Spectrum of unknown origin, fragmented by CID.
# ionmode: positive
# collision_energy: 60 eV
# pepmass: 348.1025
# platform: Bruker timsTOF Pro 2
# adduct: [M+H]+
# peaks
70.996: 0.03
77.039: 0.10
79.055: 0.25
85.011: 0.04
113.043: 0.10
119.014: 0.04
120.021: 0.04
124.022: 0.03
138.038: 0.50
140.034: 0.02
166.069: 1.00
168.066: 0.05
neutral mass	347.0940
precursor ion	C16H18N3O4S+
fragments	166.069 C9H12NS+, 138.038 C7H8NS+, 119.014 C7H3O2+, 79.055 C6H7+, 77.039 C6H5+
diagnostic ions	77.039 = phenyl
formula	C16H17N3O4S
rdbe	10
groups	amide; phenol; nitro; benzene ring; thiazole
smiles	O=C(NCCc1nc2c(s1)CCCC2)c1ccc([N+](=O)[O-])c(O)c1
